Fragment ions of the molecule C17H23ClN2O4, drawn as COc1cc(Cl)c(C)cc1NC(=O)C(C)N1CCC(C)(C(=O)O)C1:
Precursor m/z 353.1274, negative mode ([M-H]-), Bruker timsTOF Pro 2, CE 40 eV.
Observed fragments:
309.139,23 [C16H22ClN2O2-] 253.075,14 [C12H14ClN2O2-] 241.076,21 [C11H14ClN2O2-] 182.002,100 [C8H5ClNO2-] 170.038,7 [C8H9ClNO-] 166.006,7 [C8H5ClNO-] 156.022,22 [C7H7ClNO-] 155.014,29 154.087,4 [C8H12NO2-]
CCS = 185.3
